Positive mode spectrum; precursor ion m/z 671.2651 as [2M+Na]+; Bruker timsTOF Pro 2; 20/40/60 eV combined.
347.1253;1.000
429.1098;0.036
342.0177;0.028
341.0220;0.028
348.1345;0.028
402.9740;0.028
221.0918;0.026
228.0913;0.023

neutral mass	324.1368
formula	C13H20N6O2S
precursor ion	C26H40N12NaO4S2+
name	N-(1-{1-methyl-1H-pyrazolo[3,4-d]pyrimidin-4-yl}piperidin-3-yl)ethane-1-sulfonamide
smiles	CCS(=O)(=O)NC1CCCN(c2ncnc3c2cnn3C)C1
